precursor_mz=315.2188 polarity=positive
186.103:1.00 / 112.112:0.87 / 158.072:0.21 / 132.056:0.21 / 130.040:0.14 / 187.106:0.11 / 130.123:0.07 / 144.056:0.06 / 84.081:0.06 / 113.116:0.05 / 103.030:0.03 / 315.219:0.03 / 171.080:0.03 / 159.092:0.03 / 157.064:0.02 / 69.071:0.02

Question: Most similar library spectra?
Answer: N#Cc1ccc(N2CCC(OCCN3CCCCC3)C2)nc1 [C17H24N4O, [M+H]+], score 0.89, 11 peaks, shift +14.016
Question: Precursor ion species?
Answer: [M+H]+
Question: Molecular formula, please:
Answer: C18H26N4O
Question: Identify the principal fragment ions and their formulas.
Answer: 186.103 C11H12N3+, 158.072 C9H8N3+, 132.056 C7H6N3+, 130.040 C7H4N3+, 112.112 C7H14N+
Question: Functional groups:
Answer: tertiary amine; nitrile; pyridine; piperidine
Question: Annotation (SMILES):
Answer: c1cc(C#N)ncc1N1CCC(OCCN2CCCCC2)CC1
Question: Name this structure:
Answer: 5-{4-[2-(piperidin-1-yl)ethoxy]piperidin-1-yl}pyridine-2-carbonitrile
Question: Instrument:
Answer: Bruker timsTOF Pro 2
Question: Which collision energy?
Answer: 40 eV
Question: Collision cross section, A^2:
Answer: 170.7
